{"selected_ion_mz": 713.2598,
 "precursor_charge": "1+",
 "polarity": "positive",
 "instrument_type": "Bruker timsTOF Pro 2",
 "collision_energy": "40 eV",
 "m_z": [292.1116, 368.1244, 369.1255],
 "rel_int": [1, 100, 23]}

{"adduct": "[2M+Na]+", "formula": "C18H15N7O"}
